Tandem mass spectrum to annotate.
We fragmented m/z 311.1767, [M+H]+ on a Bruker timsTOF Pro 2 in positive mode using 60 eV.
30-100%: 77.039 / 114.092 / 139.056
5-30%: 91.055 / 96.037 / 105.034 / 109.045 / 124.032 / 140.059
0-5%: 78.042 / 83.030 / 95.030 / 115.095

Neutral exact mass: 310.1693. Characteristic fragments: 109.045 = fluorobenzyl; 91.055 = benzyl/tropylium; 77.039 = phenyl. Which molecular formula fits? C16H23FN2O3. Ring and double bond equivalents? 6. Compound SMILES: COc1ccc(CN(C)C(=O)CN2CCOCC2C)cc1F.
